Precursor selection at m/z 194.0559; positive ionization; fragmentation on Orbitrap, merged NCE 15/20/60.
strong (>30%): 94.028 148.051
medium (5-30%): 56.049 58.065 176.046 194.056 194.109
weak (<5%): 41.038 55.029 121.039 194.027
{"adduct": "[M+H]+", "neutral_mass": "193.0487", "precursor_ion": "C8H8N3O3+", "fragments": "176.046 C8H6N3O2+, 148.051 C7H6N3O+", "neutral_losses": "H2O (water) to 176.046; CH2O2 (formic acid (or H2O + CO)) to 148.051", "formula": "C8H7N3O3", "rdbe": "7", "groups": "carboxylic acid", "smiles": "O=C(O)Cn1ncn2cccc2c1=O"}
